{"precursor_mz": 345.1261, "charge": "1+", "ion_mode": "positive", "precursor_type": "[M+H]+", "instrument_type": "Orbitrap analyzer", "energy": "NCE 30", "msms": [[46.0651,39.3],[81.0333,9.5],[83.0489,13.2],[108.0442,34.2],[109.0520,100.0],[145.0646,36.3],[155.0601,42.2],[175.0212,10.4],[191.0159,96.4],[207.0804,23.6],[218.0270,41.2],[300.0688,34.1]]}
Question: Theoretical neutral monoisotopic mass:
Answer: 344.1195
Question: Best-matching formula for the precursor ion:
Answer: C18H21N2O3S+
Question: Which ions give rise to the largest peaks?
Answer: 300.0688 C16H14NO3S+; 218.0270 C11H8NO2S+; 191.0159 C10H7O2S+; 175.0212 C10H7OS+; 109.0520 C6H7NO+; 108.0442 C6H6NO+; 83.0489 C5H7O+; 46.0651 C2H8N+
Question: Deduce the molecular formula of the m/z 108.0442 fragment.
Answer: C6H6NO+
Question: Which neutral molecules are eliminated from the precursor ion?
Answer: C2H7N (dimethylamine or ethylamine) to 300.0688
Question: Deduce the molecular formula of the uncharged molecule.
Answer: C18H20N2O3S
Question: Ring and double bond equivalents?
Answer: 10
Question: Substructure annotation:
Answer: tertiary amine, sulfonamide, benzene ring, furan
Question: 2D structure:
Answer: CN(C)C(CNS(=O)(=O)c1ccc2ccccc2c1)c1ccco1
